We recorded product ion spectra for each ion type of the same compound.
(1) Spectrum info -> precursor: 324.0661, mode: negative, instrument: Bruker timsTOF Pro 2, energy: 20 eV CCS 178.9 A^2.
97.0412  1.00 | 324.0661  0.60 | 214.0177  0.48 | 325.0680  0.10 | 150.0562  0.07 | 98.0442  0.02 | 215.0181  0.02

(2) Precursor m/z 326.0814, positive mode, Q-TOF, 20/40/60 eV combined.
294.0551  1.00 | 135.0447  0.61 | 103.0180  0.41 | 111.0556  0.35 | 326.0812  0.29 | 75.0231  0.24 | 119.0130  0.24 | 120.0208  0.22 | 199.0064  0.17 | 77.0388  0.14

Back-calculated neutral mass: 325.0734 from 324.0661 as [M-H]-; 325.0741 from 326.0814 as [M+H]+.
Formula: C13H15N3O5S
Fragments: from the [M-H]- precursor, 214.0177 C8H8NO4S-, 97.0412 C4H5N2O-
Smiles: COC(=O)c1ccc(S(=O)(=O)NCCc2nc(C)no2)cc1
